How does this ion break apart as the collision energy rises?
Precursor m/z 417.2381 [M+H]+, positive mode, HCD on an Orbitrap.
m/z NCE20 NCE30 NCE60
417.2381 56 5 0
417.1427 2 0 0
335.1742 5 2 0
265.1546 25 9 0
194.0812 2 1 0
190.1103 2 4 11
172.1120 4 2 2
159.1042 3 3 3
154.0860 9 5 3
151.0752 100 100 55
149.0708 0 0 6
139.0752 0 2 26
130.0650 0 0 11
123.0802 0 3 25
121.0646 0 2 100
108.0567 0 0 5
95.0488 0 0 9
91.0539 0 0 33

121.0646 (C8H9O+) becomes the base peak at high energy, while 151.0752 (C9H11O2+) holds that role at low energy.
Identify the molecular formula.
C23H32N2O5
Any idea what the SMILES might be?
COc1ccc(OC)c(COCC(O)CN2CCN(c3ccccc3OC)CC2)c1
